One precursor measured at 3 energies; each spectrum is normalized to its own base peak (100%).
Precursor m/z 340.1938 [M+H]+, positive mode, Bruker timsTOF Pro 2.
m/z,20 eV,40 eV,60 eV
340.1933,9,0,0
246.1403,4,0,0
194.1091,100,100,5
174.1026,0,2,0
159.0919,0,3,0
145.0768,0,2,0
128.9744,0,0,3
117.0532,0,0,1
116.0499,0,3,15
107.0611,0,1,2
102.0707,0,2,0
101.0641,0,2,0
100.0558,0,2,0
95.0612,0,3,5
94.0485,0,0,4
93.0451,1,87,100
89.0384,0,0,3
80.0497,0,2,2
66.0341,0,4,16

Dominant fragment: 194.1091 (C10H13FN3+) at low energy, 93.0451 (C5H5N2+) at high energy.
{"formula": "C19H22FN5", "smiles": "CN(Cc1cccc(C#N)c1)CC1CC(F)CN1Cc1cncnc1"}
